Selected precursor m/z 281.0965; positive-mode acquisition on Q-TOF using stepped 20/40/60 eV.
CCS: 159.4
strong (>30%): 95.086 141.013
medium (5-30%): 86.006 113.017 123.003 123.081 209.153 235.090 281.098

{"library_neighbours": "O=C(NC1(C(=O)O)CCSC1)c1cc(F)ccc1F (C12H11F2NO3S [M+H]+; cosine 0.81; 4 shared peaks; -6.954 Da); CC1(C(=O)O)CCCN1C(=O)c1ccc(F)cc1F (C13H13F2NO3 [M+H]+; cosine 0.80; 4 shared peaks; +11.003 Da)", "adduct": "[M+H-CH3OH]+", "formula": "C14H20N2O4S", "precursor_ion": "C13H17N2O3S+", "fragments": "235.090 C12H15N2OS+, 141.013 C5H5N2OS+, 123.003 C5H3N2S+, 113.017 C4H5N2S+, 95.086 C7H11+", "smiles": "COCc1ncsc1C(=O)NC1(C(=O)O)CCCCCC1"}
